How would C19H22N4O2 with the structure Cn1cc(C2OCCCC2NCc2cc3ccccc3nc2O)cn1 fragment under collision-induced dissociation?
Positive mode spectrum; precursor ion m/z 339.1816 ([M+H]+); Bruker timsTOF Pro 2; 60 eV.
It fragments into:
(105.0703,11%) (115.0545,11%) (117.0577,59%)[C8H7N+] (132.0812,26%)[C9H10N+] (145.0526,44%) (160.0762,100%)[C10H10NO+] (173.0474,26%) (188.0709,51%)
CCS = 184.9
